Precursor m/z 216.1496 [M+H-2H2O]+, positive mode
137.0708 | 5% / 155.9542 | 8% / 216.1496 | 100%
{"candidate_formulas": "C13H21N3O2 (+0.3 ppm), C8H22ClN7 (+3.7 ppm), C10H22FN3O3 (-4.2 ppm)", "formula": "C13H21N3O2", "instrument": "Orbitrap ID-X", "collision_energy": "NCE 20"}
